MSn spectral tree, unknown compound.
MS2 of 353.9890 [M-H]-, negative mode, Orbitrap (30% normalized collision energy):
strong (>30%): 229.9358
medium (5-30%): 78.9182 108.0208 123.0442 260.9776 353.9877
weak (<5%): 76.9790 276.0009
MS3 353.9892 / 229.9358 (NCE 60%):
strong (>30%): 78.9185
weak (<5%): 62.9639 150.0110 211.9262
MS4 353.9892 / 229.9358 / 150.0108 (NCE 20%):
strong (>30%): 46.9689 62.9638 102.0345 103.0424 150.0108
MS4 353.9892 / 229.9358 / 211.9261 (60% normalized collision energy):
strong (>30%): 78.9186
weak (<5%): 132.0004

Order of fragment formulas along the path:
C14H14BrNO3P-, minus C7H8O2 gives C7H6BrNOP-, minus BrH gives C7H5NOP-
C14H14BrNO3P-, minus C7H8O2 gives C7H6BrNOP-, minus H2O gives C7H4BrNP-
{"formula": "C14H15BrNO3P", "name": "4-methoxyphenyl N-(3-bromophenyl)-P-methylphosphonamidoate", "smiles": "COc1ccc(OP(C)(=O)Nc2cccc(Br)c2)cc1"}
